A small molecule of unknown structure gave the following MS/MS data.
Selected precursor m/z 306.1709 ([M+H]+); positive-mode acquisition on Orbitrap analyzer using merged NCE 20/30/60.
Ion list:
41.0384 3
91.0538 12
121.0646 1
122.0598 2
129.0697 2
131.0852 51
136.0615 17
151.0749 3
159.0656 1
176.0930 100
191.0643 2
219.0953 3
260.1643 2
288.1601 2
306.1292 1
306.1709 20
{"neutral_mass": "305.1640", "precursor_ion": "C18H20N5+", "fragments": "176.0930 C8H10N5+, 136.0615 C5H6N5+, 131.0852 C10H11+, 91.0538 C7H7+, 41.0384 C3H5+", "diagnostic_ions": "136.0615 = protonated adenine, 91.0538 = benzyl/tropylium", "formula": "C18H19N5", "rdbe": "12", "groups": "aniline nitrogen; benzene ring; imidazole; pyrimidine", "smiles": "c1ccc2c(c1)CCCC2Nc1ncnc2c1ncn2C1CC1"}
